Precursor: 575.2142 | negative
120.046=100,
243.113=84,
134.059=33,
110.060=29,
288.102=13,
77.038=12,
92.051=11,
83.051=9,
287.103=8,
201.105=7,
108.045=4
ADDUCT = [2M-H]-
FORMULA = C15H16N2O4
RDBE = 9
SMILES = Cc1noc(C)c1CCNC(=O)c1cccc(C(=O)O)c1
INSTRUMENT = Bruker timsTOF Pro 2
COLLISION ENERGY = 60 eV
CCS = 240.8
